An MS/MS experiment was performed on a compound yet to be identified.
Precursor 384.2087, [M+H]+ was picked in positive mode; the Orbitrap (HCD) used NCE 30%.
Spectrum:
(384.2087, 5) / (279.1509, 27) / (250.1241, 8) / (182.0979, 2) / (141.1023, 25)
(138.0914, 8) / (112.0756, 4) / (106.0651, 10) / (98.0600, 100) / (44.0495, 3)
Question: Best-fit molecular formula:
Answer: C22H26FN3O2
Question: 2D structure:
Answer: O=C1NCN(c2ccccc2)C12CCN(CCCOc1ccc(F)cc1)CC2
Question: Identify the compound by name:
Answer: Spiramide
